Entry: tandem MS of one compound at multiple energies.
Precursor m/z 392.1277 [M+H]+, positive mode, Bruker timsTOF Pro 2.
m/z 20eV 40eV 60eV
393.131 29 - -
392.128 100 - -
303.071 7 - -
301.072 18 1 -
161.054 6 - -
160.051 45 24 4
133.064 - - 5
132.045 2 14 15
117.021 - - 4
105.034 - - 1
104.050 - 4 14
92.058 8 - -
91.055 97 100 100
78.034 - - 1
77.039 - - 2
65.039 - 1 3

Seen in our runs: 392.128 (C21H19ClN5O+) tops the low-energy scan, 91.055 (C7H7+) tops the high-energy scan.
{"fragments": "301.072 C14H12ClN5O+; 160.051 C8H6N3O+; 104.050 C7H6N+; 91.055 C7H7+", "formula": "C21H18ClN5O", "smiles": "c1ccccc1CNc1ccc(NC(=O)c2ccc3c(c2)nnn3C)cc1Cl"}
